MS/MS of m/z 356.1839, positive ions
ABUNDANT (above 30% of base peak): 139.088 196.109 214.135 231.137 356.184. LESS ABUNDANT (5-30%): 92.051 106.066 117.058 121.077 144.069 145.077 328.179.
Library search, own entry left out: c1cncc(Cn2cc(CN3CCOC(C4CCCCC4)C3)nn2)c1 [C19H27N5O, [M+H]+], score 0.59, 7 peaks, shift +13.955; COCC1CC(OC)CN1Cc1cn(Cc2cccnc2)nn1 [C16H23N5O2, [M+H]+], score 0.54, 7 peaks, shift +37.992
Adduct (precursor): [M+H]+
Possible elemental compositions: C17H21N7O2 (+2.7 ppm), C11H23F2N7O4 (-3.8 ppm), C19H30ClNOS (+8.3 ppm), C10H26FN9S2 (+8.3 ppm); 45 CHNOPSFCl formulas within 10 ppm
Molecular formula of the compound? C17H21N7O2
Give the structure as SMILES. Cn1cc(OC2CN(Cc3cn(Cc4cccnc4)nn3)CC2O)cn1
Instrument: Bruker timsTOF Pro 2
Collision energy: stepped 20/40/60 eV
Collision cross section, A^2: 193.1
